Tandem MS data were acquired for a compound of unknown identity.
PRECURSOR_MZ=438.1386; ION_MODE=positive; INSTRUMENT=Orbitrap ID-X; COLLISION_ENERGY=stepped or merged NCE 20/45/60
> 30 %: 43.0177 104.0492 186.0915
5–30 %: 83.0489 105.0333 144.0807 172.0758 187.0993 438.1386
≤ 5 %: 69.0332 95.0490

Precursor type [M+H]+; M(neutral) = 438.1386 - 1.0073 = 437.1313 Da.
Formula: C24H23NO5S, +3.7 ppm, RDBE 14 (one of 112 candidates at 5 ppm).
With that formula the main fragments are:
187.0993 C12H13NO+, loss of C12H11O4S
186.0915 C12H12NO+, loss of C12H12O4S
172.0758 C11H10NO+, loss of C13H14O4S
144.0807 C10H10N+, loss of C14H14O5S
43.0177 C2H3O+, loss of C22H21NO4S
Name: Aleglitazar; Formula: C24H23NO5S; SMILES: COC(Cc1ccc(OCCc2nc(-c3ccccc3)oc2C)c2ccsc12)C(=O)O
